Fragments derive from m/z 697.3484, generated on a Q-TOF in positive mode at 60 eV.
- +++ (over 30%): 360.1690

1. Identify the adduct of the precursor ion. [2M+Na]+
2. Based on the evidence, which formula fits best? C20H23N3O2
3. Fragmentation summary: 360.1690 C20H23N3NaO2+
